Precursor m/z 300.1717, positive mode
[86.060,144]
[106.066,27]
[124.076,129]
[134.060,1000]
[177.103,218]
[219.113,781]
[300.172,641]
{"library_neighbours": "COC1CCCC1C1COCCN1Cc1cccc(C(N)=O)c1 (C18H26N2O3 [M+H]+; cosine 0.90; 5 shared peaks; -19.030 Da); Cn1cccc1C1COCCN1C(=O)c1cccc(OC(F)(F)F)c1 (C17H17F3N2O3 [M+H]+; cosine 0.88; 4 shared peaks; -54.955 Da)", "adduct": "[M+H]+", "neutral_mass": "299.1634", "formula": "C17H21N3O2", "precursor_ion": "C17H22N3O2+", "smiles": "O=C(Cc1ccc(C)nc1)N1CCOCC1c1cccn1C", "instrument": "Bruker timsTOF Pro 2", "collision_energy": "20 eV", "ccs": "169.1"}
